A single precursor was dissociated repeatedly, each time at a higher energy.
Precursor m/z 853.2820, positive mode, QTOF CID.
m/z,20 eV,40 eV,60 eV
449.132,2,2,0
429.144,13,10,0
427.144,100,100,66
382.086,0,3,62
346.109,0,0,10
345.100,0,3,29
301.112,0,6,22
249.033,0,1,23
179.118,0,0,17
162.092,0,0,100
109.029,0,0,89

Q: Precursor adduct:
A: [2M+H]+
Q: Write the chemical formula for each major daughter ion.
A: 382.086 C19H16N3O4S+, 301.112 C15H17N4OS+, 179.118 C10H15N2O+, 162.092 C10H12NO+, 109.029 C6H5O2+
Q: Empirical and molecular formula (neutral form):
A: C21H22N4O4S
Q: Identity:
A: N-{4-[({[4-(dimethylcarbamoyl)phenyl]methyl}carbamoyl)methyl]-1,3-thiazol-2-yl}-2-methylfuran-3-carboxamide
Q: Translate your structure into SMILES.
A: Cc1occc1C(=O)Nc1nc(CC(=O)NCc2ccc(C(=O)N(C)C)cc2)cs1
